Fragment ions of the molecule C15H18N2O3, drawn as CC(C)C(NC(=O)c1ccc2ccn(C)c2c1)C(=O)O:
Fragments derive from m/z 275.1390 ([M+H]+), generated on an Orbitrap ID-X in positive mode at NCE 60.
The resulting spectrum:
# m/z;Abund;Annotation
95.0488;5;
103.0538;30;
106.0647;7;
128.0491;6;C9H6N+
130.0647;100;C9H8N+
148.0753;32;
158.0596;80;C10H8NO+
158.0714;23;
